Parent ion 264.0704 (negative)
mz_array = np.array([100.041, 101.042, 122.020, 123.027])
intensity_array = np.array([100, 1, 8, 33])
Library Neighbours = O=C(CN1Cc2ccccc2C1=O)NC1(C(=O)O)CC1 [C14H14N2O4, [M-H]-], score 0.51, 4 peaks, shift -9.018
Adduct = [M-H]-
Formula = C13H15NO3S
Precursor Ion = C13H14NO3S-
Fragments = 123.027 C7H7S-, 122.020 C7H6S-, 100.041 C4H6NO2-
Smiles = Cc1ccccc1SCC(=O)NC1(C(=O)O)CC1
Instrument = Bruker timsTOF Pro 2
Collision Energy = 40 eV
Ccs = 162.9
